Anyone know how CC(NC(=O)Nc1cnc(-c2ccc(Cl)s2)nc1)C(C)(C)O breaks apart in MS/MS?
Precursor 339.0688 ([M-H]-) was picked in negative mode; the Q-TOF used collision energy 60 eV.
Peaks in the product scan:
(105.9756 100)
(113.0153 3)
(118.9837 2)
(119.9912 15)
(142.0404 2)
(145.9947 13)
(147.0023 73)
(171.9973 4)
(173.0052 19)
(174.0133 98)
(209.9900 9)
Ion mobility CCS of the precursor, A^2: 191.7
